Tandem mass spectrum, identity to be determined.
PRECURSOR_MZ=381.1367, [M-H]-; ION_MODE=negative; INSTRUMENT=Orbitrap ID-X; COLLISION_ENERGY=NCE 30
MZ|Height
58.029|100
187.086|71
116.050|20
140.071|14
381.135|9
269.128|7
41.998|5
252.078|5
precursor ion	C22H22ClN2O2-
fragments	187.086 C11H11N2O-; 116.050 C8H6N-; 58.029 C2H4NO-
diagnostic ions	41.998 = cyanate
formula	C22H23ClN2O2
rdbe	12
smiles	c1(CCC(=O)N2CCC(O)(c3ccc(Cl)cc3)CC2)c[nH]c2ccccc12
